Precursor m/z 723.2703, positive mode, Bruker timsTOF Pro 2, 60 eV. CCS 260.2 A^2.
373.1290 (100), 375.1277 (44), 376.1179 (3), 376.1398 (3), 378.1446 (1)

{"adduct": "[2M+Na]+", "formula": "C18H23ClN2O3", "rdbe": "8"}
